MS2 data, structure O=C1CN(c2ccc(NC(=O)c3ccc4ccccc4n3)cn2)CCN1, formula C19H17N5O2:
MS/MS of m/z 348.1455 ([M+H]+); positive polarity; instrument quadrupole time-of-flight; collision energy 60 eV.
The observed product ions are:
162.0665 / 100 [C8H8N3O+], 130.0655 / 61 [C9H8N+], 128.0499 / 32 [C9H6N+], 119.0245 / 18 [C6H3N2O+], 160.0507 / 18 [C8H6N3O+], 136.0513 / 14 [C6H6N3O+], 148.0509 / 14 [C7H6N3O+], 135.0555 / 4 [C7H7N2O+], 91.0297 / 3 [C5H3N2+], 101.0390 / 2, 77.0394 / 2 [C6H5+], 103.0550 / 2
